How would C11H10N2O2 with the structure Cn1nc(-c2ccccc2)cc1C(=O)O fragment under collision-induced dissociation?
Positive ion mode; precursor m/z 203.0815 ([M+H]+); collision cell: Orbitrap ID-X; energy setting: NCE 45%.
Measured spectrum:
91.0539 100
159.0915 64
117.0571 62
118.0649 54
42.0337 31
95.0489 29
132.0806 24
56.0493 21
